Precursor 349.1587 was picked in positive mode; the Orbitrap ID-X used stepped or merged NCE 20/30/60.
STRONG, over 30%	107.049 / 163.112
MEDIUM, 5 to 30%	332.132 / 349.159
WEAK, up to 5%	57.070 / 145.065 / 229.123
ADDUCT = [M+H]+
NEUTRAL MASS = 348.1508
CANDIDATE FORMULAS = C14H27ClF2O5 (-0.2 ppm), C16H18F2N6O (+1.2 ppm), C18H24N2O3S (+1.9 ppm), C10H20N8O6 (+2.4 ppm), C19H17FN6 (+4.5 ppm); 34 CHNOPSFCl formulas within 5 ppm
FORMULA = C18H24N2O3S
FRAGMENTS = 332.132 C18H22NO3S+, 163.112 C11H15O+, 107.049 C7H7O+
DIAGNOSTIC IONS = 107.049 = hydroxybenzyl; 57.070 = butyl cation
RDBE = 8
GROUPS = imide, primary amine, thioether, benzene ring
SMILES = CCCCOc1ccc(CCC=C2SC(=O)N(CCN)C2=O)cc1
